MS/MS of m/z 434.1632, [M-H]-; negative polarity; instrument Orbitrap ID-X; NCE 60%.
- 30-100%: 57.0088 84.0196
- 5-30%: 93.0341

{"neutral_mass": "435.1707", "precursor_ion": "C23H21FN5O3-", "formula": "C23H22FN5O3", "groups": "amide, secondary amine, aniline nitrogen, benzene ring, aryl fluoride", "smiles": "Nc1nonc1C(=O)NCCNCc1c(OCc2ccccc2F)ccc2ccccc12"}
